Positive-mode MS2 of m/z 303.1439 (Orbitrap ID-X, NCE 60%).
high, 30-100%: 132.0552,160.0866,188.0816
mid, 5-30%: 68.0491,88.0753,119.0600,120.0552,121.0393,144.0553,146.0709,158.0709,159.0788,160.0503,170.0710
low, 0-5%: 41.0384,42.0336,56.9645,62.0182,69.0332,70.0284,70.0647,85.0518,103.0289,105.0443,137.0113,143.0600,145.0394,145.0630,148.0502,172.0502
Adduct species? [M+H]+. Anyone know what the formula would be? C15H18N4O3. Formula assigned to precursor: C15H19N4O3+. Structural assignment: N#Cc1ccnc(N2CCOC(C(=O)N3CCOCC3)C2)c1. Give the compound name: 2-[2-(morpholine-4-carbonyl)morpholin-4-yl]pyridine-4-carbonitrile.
